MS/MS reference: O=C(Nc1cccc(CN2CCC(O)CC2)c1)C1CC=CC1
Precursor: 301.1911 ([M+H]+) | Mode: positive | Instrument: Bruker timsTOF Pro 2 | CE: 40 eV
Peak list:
{"Mz": [79.055,91.055,93.034,106.066,108.081,134.060,158.060,200.107],
 "y": [46,46,92,94,99,83,39,100],
 "assignment": ["C6H7+","C7H7+","C6H5O+","C7H8N+","C7H10N+","C8H8NO+","C10H8NO+","C13H14NO+"]}
